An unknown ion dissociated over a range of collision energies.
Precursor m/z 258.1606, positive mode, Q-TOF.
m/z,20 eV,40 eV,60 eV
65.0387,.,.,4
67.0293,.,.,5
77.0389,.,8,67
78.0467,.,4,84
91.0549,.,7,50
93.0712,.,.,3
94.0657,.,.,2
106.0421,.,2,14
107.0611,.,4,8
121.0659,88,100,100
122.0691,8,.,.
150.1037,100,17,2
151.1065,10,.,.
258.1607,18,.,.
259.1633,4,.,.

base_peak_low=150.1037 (C8H12N3+); base_peak_high=121.0659 (C8H9O+)
Question: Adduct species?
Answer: [M+H]+
Question: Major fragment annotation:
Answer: 150.1037 C8H12N3+; 121.0659 C8H9O+; 91.0549 C7H7+; 78.0467 C6H6+; 77.0389 C6H5+
Question: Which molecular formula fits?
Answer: C15H19N3O
Question: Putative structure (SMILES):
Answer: COc1ccc(CN(C)c2nc(C)cc(C)n2)cc1
